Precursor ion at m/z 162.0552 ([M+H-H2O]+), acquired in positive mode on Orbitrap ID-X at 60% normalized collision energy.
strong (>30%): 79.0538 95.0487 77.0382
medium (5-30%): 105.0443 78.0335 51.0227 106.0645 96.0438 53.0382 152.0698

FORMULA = C9H9NO3
GROUPS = carboxylic acid; pyridine
NAME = 2-hydroxy-6,7-dihydro-5H-cyclopenta[b]pyridine-3-carboxylic acid
SMILES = O=C(O)c1cc2c([nH]c1=O)CCC2
